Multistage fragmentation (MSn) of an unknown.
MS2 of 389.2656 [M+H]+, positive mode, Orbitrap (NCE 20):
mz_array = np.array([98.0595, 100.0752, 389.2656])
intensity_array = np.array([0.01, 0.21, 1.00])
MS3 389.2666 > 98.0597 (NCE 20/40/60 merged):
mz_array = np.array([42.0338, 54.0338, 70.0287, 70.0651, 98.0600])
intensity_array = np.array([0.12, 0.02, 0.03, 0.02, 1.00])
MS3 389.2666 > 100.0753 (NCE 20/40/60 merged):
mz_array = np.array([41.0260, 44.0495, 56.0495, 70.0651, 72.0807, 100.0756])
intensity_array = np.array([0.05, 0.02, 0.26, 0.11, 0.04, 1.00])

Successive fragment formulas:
C20H33N6O2+ -(C15H25N5O)-> C5H8NO+
C20H33N6O2+ -(C15H23N5O)-> C5H10NO+
1. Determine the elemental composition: C20H32N6O2
2. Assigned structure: CN1CC(c2ccnc(N)n2)C2(C1)CN(C(=O)C(C)(C)CN1CCOCC1)C2
